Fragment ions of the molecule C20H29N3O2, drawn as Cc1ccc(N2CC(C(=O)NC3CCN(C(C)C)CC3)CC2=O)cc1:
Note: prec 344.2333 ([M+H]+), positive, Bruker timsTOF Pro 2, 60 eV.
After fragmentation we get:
77.0390 2%; 82.0655 4%; 84.0813 20%; 91.0550 25%; 93.0701 5%; 118.0658 3%; 120.0813 100%; 126.1286 17%; 131.0732 2%; 138.0555 2%; 174.0925 2%
